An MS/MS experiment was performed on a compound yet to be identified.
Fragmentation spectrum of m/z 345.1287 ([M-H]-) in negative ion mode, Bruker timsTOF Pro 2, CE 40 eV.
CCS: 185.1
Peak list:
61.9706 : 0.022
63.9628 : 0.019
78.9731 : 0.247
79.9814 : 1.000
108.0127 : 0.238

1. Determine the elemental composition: C18H22N2O3S
2. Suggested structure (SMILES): CC(C(=O)NC(CCc1ccccc1)c1ccccc1)S(N)(=O)=O
